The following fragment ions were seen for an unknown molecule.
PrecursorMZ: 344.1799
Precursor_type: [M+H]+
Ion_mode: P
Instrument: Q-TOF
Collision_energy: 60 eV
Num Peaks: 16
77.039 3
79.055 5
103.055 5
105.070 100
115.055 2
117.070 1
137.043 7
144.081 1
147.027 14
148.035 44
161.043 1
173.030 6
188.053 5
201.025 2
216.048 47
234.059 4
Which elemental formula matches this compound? C19H25N3OS. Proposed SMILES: C(=O)(c1csc(Cc2ccc(C)cc2)n1)N1CCCC(N(C)C)C1.
